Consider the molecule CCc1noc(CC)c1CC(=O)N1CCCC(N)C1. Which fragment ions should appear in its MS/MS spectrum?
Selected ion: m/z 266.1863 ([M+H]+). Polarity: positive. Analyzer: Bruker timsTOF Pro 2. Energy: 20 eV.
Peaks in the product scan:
• 84.081 → 100
• 249.161 → 55
• 266.187 → 46
• 166.086 → 29
• 138.091 → 27
• 110.061 → 7
• 250.169 → 5
• 193.136 → 3
• 82.064 → 3
• 221.167 → 3
• 127.085 → 2
CCS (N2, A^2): 164.1
